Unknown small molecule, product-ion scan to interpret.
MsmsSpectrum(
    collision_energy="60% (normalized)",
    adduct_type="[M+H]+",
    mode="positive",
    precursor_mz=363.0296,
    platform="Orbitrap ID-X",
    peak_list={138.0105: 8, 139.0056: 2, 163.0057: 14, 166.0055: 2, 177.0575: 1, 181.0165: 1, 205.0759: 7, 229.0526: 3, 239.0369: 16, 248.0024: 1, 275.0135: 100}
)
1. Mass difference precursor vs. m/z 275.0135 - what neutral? C3H4O3
2. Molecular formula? C17H12Cl2N2O3
3. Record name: Lorazepam acetate
4. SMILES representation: CC(=O)OC1N=C(c2ccccc2Cl)c2cc(Cl)ccc2NC1=O
